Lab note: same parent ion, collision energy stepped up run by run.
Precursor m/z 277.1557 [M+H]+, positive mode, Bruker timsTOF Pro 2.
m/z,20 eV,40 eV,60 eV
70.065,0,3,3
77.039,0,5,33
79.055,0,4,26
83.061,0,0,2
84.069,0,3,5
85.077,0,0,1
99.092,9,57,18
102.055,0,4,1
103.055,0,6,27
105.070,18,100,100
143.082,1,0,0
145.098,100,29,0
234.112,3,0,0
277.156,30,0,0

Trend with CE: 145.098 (C6H13N2O2+) dominant early, 105.070 (C8H9+) dominant late.
Q: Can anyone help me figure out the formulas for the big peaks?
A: 145.098 C6H13N2O2+; 105.070 C8H9+; 103.055 C8H7+; 99.092 C5H11N2+; 79.055 C6H7+; 77.039 C6H5+
Q: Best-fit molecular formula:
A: C15H20N2O3
Q: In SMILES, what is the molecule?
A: Cc1ccccc1CC(=O)N1CCN(CC(=O)O)CC1
